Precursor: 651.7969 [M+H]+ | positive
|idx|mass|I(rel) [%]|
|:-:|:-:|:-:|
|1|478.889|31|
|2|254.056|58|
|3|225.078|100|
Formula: C15H12I3NO4
Fragments: 478.889 C14H11I2NO2+
Class: Carboxylic acids and derivatives / Amino acids, peptides, and analogues
Groups: carboxylic acid, phenol, primary amine, benzene ring
Name: liothyronine
Smiles: c1cc(O)c(I)cc1Oc1c(I)cc(CC(N)C(=O)O)cc1I
Reported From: Homo sapiens
Instrument: Orbitrap ID-X
Collision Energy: NCE 30
